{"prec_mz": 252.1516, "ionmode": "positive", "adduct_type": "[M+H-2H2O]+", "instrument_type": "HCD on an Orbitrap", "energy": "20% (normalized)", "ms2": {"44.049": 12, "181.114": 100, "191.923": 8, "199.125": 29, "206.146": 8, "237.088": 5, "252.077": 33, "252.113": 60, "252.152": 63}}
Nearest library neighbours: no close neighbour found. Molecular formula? C11H22BN3O5. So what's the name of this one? Numidargistat. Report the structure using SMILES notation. CC(N)C(=O)N1CC(CCCB(O)O)C(N)(C(=O)O)C1.
